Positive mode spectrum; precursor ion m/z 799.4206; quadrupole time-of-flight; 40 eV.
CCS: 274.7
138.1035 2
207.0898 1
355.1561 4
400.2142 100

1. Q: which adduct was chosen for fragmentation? [2M+H]+
2. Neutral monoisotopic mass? 399.2071
3. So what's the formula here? C21H26FN5O2
4. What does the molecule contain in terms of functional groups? amide; lactam; aniline nitrogen; benzene ring; piperazine; imidazole; aryl fluoride
5. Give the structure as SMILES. CCN1C(=O)CC(C(=O)N2CCN(c3cccc(F)c3)CC2)C1c1nccn1C
